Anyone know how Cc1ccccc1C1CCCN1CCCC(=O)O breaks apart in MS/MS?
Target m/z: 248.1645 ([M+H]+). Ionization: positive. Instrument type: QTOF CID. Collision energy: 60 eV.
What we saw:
129.071=79
128.063=48
115.055=100
105.071=76
103.055=22
91.055=43
79.055=17
77.040=25
CCS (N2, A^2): 154.3
